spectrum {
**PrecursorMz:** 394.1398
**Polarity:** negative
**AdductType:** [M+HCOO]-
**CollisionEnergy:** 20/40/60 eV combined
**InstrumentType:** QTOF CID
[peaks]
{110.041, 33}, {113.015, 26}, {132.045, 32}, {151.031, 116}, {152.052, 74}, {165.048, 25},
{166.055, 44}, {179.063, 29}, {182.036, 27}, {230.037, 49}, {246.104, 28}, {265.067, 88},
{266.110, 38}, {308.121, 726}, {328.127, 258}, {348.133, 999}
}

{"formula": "C15H19F4N3O2", "smiles": "CC(=O)Nc1ccc(F)c(NCC(=O)N(CC(F)(F)F)C(C)C)c1", "name": "2-[(5-acetamido-2-fluorophenyl)amino]-N-(propan-2-yl)-N-(2,2,2-trifluoroethyl)acetamide"}
